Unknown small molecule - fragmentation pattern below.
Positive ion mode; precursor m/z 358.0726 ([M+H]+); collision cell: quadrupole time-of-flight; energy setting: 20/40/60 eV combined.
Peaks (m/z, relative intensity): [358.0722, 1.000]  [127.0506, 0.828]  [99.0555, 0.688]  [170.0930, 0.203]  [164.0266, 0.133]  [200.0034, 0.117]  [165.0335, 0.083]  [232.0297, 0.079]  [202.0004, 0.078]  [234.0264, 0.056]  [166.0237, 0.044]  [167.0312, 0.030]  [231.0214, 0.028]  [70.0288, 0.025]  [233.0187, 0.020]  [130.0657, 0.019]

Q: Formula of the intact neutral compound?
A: C15H17Cl2N3O3
Q: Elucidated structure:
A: O=C1CNC(=O)N1CCN1CCOC(c2ccc(Cl)c(Cl)c2)C1
